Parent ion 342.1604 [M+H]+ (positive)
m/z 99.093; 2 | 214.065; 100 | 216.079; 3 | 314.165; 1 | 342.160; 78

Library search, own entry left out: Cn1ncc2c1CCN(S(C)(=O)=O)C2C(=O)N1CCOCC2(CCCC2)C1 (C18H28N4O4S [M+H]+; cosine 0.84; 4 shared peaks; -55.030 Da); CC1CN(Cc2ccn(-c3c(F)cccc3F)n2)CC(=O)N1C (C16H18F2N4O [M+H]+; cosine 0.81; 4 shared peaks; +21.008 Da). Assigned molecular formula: C14H23N5O3S. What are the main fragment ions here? 216.079 C8H14N3O2S+, 214.065 C8H12N3O2S+. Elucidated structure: CN1CCN(C(=O)C2c3cnn(C)c3CCN2S(C)(=O)=O)CC1. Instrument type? Bruker timsTOF Pro 2. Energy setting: 20 eV. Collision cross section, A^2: 172.9.
